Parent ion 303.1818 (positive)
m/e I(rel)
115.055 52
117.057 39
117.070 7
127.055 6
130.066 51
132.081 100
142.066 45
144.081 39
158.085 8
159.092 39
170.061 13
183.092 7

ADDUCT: [M+H]+
FORMULA: C16H22N4O2
SMILES: CNCCC(=O)NC(Cc1c[nH]c2ccccc12)C(=O)NC
INSTRUMENT: Bruker timsTOF Pro 2
COLLISION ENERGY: 60 eV
CCS: 167.9
